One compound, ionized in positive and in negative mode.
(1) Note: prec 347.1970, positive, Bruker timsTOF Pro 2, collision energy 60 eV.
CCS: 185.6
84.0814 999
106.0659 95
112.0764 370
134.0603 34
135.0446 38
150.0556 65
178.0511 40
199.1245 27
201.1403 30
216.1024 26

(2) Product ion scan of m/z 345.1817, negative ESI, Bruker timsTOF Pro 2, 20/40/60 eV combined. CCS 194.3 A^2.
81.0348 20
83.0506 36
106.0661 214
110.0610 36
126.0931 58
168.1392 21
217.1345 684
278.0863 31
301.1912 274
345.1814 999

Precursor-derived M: 346.1897 from 347.1970 as [M+H]+; 346.1890 from 345.1817 as [M-H]-.
Formula: C19H26N2O4
Fragments: from the [M+H]+ precursor, 178.0511 C9H8NO3+, 150.0556 C8H8NO2+, 112.0764 C6H10NO+, 106.0659 C7H8N+, 84.0814 C5H10N+
Smiles: CCC(C)C(=O)N1CCCC(C(=O)Nc2cc(C(=O)O)ccc2C)C1
